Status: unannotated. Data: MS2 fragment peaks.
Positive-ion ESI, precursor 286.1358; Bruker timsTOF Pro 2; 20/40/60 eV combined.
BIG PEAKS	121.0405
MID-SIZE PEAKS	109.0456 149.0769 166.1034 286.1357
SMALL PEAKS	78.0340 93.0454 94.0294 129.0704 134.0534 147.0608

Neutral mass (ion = [M+H]+): 286.1358 - 1.0073 = 285.1285 Da.
Taking C16H16FN3O from the 21 candidates at 10 ppm (+2.7 ppm error, RDBE 10).
Going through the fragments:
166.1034 C10H13FN+, loss of C6H4N2O
149.0769 C10H10F+, loss of C6H7N3O
121.0405 C6H5N2O+, loss of C10H12FN
109.0456 C7H6F+, loss of C9H11N3O; fluorobenzyl
78.0340 C5H4N+, loss of C11H13FN2O
Substructures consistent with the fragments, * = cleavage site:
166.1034 *N1CCCC1c1ccc(F)cc1
149.0769 *CCCC(*)c1ccc(F)cc1
121.0405 *C(=O)Nc1cccnc1
109.0456 *C(*)c1ccc(F)cc1
Name: 2-(4-fluorophenyl)-N-(pyridin-3-yl)pyrrolidine-1-carboxamide; Formula: C16H16FN3O; SMILES: O=C(Nc1cccnc1)N1CCCC1c1ccc(F)cc1
